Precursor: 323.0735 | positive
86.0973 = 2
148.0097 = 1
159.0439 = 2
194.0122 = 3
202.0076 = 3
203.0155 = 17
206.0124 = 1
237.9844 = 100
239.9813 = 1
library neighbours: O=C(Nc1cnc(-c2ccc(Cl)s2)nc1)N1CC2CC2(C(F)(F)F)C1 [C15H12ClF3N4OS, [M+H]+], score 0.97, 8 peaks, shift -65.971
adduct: [M+H]+
candidate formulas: C11H10N6O6 (+0.1 ppm), C9H10ClF3N8 (-2.1 ppm), C14H15ClN4OS (+2.2 ppm), C12H14N6OS2 (-2.6 ppm); 90 CHNOPSFCl formulas within 10 ppm
formula: C14H15ClN4OS
fragments: 237.9844 C9H5ClN3OS+; 202.0076 C9H4N3OS+
neutral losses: C5H11N (piperidine) to 237.9844
smiles: O=C(Nc1cnc(-c2ccc(Cl)s2)nc1)N1CCCCC1
instrument: Bruker timsTOF Pro 2
collision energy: 40 eV
ccs: 179.2
